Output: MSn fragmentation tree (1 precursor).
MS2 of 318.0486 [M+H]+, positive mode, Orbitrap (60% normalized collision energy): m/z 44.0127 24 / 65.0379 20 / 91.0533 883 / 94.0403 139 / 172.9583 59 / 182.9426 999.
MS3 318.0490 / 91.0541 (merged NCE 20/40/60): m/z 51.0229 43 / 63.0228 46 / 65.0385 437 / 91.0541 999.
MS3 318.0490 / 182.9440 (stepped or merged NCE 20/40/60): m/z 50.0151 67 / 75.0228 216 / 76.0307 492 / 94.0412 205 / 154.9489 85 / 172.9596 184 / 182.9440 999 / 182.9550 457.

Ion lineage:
C16H17BrNO+, minus C9H10BrNO gives C7H7+
C16H17BrNO+, minus C9H13N gives C7H4BrO+
Elemental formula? C16H16BrNO. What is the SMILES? O=C(NCCCc1ccccc1)c1ccccc1Br.
